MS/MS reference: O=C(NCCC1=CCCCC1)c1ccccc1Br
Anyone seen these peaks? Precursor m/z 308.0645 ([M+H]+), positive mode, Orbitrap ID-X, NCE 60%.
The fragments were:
Abundant | 182.9436 [C7H4BrO+] 67.0538 [C5H7+]
Less abundant | 109.1007 [C8H13+] 199.9702 [C7H7BrNO+] 94.0409 [C6H6O+]
Low abundance | 44.0129 [CH2NO+] 81.0695 [C6H9+] 156.9643 [C6H6Br+]
